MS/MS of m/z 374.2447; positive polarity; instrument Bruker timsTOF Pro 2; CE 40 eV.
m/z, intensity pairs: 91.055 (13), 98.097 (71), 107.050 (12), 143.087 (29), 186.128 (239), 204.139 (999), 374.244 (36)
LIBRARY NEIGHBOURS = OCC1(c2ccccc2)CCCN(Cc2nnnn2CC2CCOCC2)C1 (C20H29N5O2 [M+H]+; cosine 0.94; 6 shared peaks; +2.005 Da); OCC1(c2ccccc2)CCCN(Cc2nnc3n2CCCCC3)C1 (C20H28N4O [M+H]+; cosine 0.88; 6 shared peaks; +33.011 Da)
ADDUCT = [M+H]+
CANDIDATE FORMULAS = C21H31N3O3 (+2.4 ppm), C16H31F4N3O2 (+5.8 ppm), C18H35N3O3S (-6.7 ppm), C16H29F2N7O (-7.3 ppm), C19H30F3N3O (+8.9 ppm); 28 CHNOPSFCl formulas within 10 ppm
FORMULA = C21H31N3O3
FRAGMENTS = 204.139 C13H18NO+; 186.128 C13H16N+; 98.097 C6H12N+
SMILES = CNC(=O)C1CCN(C(=O)CN2CCCC(CO)(c3ccccc3)C2)CC1
